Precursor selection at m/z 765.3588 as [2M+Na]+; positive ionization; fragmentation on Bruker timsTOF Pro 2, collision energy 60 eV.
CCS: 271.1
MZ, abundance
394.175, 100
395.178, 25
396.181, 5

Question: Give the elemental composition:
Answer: C20H25N3O4
Question: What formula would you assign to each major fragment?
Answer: 394.175 C20H25N3NaO4+
Question: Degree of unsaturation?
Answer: 10
